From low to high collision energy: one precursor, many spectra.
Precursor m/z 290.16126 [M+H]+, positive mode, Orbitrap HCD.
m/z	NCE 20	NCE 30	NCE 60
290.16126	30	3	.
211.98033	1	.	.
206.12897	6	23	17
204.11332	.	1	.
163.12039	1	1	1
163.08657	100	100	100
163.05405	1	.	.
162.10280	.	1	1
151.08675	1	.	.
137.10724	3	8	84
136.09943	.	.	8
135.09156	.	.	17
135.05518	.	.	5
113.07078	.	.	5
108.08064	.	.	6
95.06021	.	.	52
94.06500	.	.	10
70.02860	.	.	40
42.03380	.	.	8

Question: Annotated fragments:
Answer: 206.12897 C11H16N3O+, 163.08657 C9H11N2O+, 137.10724 C8H13N2+, 135.09156 C8H11N2+, 95.06021 C5H7N2+, 70.02860 C3H4NO+
Question: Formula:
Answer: C14H19N5O2
Question: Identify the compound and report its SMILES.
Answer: n1oc(C(C)NC(=O)c2c3c(nn2C)CCCC3)nc1C
